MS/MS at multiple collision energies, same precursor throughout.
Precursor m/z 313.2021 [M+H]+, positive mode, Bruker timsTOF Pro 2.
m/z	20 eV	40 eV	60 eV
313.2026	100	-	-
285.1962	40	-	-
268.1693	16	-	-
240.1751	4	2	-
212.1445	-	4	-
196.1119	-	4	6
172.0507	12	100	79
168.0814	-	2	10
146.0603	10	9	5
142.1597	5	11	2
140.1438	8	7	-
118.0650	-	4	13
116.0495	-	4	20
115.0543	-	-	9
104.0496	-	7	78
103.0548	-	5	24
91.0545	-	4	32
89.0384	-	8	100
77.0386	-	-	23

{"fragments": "172.0507 C9H6N3O+, 142.1597 C9H20N+, 104.0496 C7H6N+, 77.0386 C6H5+", "formula": "C18H24N4O", "smiles": "CC(C)CC1CCCN(C(=O)c2nn[nH]c2-c2ccccc2)C1"}
